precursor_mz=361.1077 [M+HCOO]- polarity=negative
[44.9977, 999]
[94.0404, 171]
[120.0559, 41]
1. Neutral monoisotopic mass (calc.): 316.1091
2. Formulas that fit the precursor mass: C9H16F4N6S (+0.5 ppm), C16H17ClN4O (+1.3 ppm), C16H25ClS2 (+2.8 ppm), C10H18F2N2O7 (+4.1 ppm); 29 CHNOPSFCl formulas within 5 ppm
3. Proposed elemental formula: C16H17ClN4O
4. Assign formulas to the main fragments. 94.0404 C4H4N3-
5. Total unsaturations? 10
6. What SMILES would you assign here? O=C(c1ccccc1Cl)N1CCC(Nc2ccncn2)CC1
7. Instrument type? Orbitrap ID-X
8. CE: NCE 60
